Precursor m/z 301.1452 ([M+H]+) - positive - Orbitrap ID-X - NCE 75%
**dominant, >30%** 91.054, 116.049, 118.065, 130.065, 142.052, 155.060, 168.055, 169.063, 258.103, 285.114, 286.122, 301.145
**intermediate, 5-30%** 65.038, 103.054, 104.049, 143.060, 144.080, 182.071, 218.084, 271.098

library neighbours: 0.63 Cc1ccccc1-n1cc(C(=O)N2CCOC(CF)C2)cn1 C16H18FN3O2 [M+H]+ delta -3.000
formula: C19H16N4
precursor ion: C19H17N4+
fragments: 286.122 C18H14N4+; 285.114 C18H13N4+; 271.098 C17H11N4+; 91.054 C7H7+
groups: benzene ring, imidazole, pyrimidine
name: 8-methyl-7-(4-methylphenyl)-6-phenyl-7H-purine
smiles: Cc1ccc(-n2c(C)nc3ncnc(-c4ccccc4)c32)cc1
